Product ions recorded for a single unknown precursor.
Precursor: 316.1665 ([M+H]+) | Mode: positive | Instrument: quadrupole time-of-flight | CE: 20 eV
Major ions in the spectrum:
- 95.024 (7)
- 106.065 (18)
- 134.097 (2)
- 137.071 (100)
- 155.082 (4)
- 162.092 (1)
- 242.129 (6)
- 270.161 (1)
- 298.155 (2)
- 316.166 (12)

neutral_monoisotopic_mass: 315.1583. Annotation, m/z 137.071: C7H9N2O+. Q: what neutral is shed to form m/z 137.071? C10H13NO2. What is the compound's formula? C17H21N3O3. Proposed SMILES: CC(Cc1ccc(NC(=O)c2ccn(C(C)C)n2)cc1)C(=O)O.
